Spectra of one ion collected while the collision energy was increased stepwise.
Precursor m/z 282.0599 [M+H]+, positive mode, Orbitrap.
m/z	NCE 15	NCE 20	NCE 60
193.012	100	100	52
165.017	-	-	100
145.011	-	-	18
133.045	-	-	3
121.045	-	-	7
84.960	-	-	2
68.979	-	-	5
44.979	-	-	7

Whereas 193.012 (C10H6FOS+) is the most intense fragment under gentle conditions, 165.017 (C9H6FS+) prevails under harsh ones.
fragments: 193.012 C10H6FOS+; 165.017 C9H6FS+; 145.011 C9H5S+
formula: C13H12FNO3S
smiles: Cc1c(C(=O)NC(C)C(=O)O)sc2ccc(F)cc12
